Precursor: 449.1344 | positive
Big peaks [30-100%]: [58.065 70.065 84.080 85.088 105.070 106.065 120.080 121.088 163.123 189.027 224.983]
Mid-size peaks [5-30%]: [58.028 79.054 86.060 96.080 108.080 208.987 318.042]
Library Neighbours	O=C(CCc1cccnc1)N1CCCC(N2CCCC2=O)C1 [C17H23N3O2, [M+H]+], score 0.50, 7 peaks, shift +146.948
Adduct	[M+H]+
Candidate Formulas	C17H25F5N2O2S2 (-1.4 ppm), C16H24N4O9S (+1.6 ppm), C19H23F3N2O5S (-1.9 ppm), C11H25ClF4N6O4S (-2.5 ppm), C18H29F4O2PS2 (-2.6 ppm); 153 CHNOPSFCl formulas within 5 ppm
Formula	C19H23F3N2O5S
Smiles	CC1OC2(CC3CCC(C2)N3S(=O)(=O)c2ccc(OC(F)(F)F)cc2)CN(C)C1=O
Instrument	Orbitrap ID-X
Collision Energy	60% (normalized)
